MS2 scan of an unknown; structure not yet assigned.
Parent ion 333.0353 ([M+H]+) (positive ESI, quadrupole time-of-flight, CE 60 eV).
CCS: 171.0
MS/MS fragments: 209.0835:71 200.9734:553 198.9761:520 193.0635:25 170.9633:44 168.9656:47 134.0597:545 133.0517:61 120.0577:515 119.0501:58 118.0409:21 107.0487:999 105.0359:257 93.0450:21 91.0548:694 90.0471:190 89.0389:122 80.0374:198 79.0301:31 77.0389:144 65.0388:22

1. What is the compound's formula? C14H13BrN4O
2. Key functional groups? methoxy; aniline nitrogen; benzene ring; pyridine; pyrazole; aryl bromide
3. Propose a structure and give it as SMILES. COc1ccc(CNc2cnc3[nH]ncc3c2)c(Br)c1
